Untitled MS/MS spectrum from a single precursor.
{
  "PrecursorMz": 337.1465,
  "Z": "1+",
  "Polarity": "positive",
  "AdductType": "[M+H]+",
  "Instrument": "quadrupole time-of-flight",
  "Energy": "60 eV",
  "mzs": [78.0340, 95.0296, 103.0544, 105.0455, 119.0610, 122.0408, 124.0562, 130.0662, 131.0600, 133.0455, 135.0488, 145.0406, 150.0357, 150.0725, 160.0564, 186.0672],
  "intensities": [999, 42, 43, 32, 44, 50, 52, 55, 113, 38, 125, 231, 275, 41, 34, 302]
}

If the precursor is [M+H]+, then M = 337.1465 - 1.0073 = 336.1392 Da.
Formula: C19H17FN4O, +1.7 ppm, RDBE 13 (one of 59 candidates at 10 ppm).
Main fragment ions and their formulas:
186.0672 C10H8N3O+, loss of C9H10FN
150.0357 C8H5FNO+, loss of C11H13N3
145.0406 C8H5N2O+, loss of C11H13FN2
135.0488 C8H6FN+, loss of C11H12N3O
124.0562 C7H7FN+, loss of C12H11N3O
122.0408 C7H5FN+, loss of C12H13N3O
103.0544 C8H7+, loss of C11H11FN4O
95.0296 C6H4F+, loss of C13H14N4O
78.0340 C5H4N+, loss of C14H14FN3O
Structure: Cc1c(C(=O)N2CCCc3cccc(F)c32)cnn1-c1ccccn1 (C19H17FN4O).
